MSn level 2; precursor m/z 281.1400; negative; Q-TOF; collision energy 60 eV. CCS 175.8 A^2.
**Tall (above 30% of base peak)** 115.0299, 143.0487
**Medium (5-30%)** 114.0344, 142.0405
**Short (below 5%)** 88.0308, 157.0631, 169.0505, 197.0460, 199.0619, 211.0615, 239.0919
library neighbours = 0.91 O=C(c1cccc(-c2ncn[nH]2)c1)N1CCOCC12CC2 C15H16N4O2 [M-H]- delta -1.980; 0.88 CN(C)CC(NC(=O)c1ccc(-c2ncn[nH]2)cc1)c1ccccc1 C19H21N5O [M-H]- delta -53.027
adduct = [M-H]-
candidate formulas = C11H18F4N4 (+1.8 ppm), C12H23FO6 (-2.1 ppm), C16H18N4O (-2.8 ppm), C14H23N2O2P (-8.6 ppm); 18 CHNOPSFCl formulas within 10 ppm
formula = C16H18N4O
fragments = 239.0919 C13H11N4O-; 197.0460 C10H5N4O-; 143.0487 C10H7O-; 142.0405 C8H4N3-; 114.0344 C8H4N-
name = 5-[3-(2-cyclopropylpyrrolidine-1-carbonyl)phenyl]-1H-1,2,4-triazole
smiles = c1(-c2cccc(C(=O)N3CCCC3C3CC3)c2)ncn[nH]1
